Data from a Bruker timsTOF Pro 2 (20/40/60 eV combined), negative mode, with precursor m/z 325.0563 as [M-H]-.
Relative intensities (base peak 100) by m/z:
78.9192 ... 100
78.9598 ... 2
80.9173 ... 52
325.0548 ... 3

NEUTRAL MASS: 326.0630
PRECURSOR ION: C14H18BrN2O2-
FRAGMENTS: 78.9192 Br-
DIAGNOSTIC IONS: 78.9192 = bromide
FORMULA: C14H19BrN2O2
RDBE: 6
GROUPS: amide, benzene ring, aryl bromide
NAME: 2-[(2-bromophenyl)methyl]-N-(2-carbamoylethyl)butanamide
SMILES: NC(=O)CCNC(=O)C(CC)Cc1ccccc1Br
